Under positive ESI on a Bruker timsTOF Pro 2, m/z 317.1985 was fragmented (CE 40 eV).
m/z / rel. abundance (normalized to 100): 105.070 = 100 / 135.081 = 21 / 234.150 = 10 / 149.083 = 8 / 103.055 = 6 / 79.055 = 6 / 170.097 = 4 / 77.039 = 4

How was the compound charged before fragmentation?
[M+H]+
Mass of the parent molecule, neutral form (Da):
316.1899
Possible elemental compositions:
C10H24N10S (+1.9 ppm), C17H24N4O2 (+4.1 ppm), C22H24N2 (-8.6 ppm); 19 CHNOPSFCl formulas within 10 ppm
Anyone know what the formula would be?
C17H24N4O2
Which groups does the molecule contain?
methoxy; tertiary amine; benzene ring; pyrrolidine
Molecular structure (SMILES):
c1(COC)cccc(CN2CC(OC)CC2c2nc(C)n[nH]2)c1
